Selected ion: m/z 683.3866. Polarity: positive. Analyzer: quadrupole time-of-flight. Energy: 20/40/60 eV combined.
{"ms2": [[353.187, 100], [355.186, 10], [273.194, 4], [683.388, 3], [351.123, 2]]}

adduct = [2M+Na]+
formula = C16H30N2O3S
fragments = 353.187 C16H30N2NaO3S+; 273.194 C15H26N2NaO+
groups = sulfone; urea
smiles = CC1CCC(NC(=O)NC2CCC(S(C)(=O)=O)CC2)CC1C
